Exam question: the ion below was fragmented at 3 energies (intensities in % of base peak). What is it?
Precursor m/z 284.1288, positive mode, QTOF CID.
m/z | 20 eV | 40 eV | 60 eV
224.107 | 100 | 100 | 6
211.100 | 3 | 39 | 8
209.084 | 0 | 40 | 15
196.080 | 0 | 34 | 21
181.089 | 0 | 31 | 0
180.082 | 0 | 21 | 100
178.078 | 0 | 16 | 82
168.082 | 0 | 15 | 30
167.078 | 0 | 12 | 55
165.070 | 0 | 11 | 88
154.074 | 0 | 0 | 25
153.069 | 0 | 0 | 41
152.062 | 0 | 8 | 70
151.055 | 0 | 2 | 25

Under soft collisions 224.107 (C15H14NO+) leads; under hard collisions 180.082 (C13H10N+) leads.
adduct: [M+H]+
fragments: 224.107 C15H14NO+; 211.100 C14H13NO+; 209.084 C14H11NO+; 181.089 C13H11N+; 180.082 C13H10N+; 178.078 C14H10+; 168.082 C12H10N+; 165.070 C13H9+
formula: C17H17NO3
smiles: c1c(-c2cccc(NC(=O)COC)c2)ccc2c1CCO2
